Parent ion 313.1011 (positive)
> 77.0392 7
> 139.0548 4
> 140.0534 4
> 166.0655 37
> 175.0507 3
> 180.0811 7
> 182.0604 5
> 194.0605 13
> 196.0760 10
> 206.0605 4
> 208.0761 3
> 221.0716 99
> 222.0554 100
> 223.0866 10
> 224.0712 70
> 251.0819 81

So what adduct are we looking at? [M+H]+. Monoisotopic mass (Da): 312.0932. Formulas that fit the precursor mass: C17H16N2O2S (+1.8 ppm), C14H15ClF2N4 (-4.8 ppm), C19H14F2O2 (-7.6 ppm), C8H15F2N6O3P (+8.6 ppm); 58 CHNOPSFCl formulas within 10 ppm. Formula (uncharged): C17H16N2O2S. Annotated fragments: 251.0819 C15H11N2O2+; 223.0866 C14H11N2O+; 222.0554 C14H8NO2+; 221.0716 C14H9N2O+; 77.0392 C6H5+. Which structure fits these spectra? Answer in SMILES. CCSCc1nc2ccc(Oc3ccccc3)cc2c(=O)[nH]1. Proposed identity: 2-[(ethylsulfanyl)methyl]-6-phenoxy-3,4-dihydroquinazolin-4-one. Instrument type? Bruker timsTOF Pro 2. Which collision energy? 40 eV. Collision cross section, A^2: 178.2.
